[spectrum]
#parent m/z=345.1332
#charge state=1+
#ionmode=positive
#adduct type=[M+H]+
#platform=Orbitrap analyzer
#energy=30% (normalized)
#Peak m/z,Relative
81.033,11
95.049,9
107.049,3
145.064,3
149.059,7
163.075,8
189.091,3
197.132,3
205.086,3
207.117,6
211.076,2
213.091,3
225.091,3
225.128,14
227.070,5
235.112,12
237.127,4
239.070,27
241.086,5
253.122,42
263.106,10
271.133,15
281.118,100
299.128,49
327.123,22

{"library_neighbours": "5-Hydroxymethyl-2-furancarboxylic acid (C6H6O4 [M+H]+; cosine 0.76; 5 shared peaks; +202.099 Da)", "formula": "C19H20O6", "fragments": "327.123 C19H19O5+; 299.128 C18H19O4+; 281.118 C18H17O3+; 271.133 C17H19O3+; 253.122 C17H17O2+; 239.070 C15H11O3+; 235.112 C17H15O+; 225.128 C16H17O+", "class": "Gamma butyrolactones", "name": "Teucrin A", "smiles": "CC1C(O)C2OC(=O)C3=C2C(CCC3)C12CC(c1ccoc1)OC2=O"}
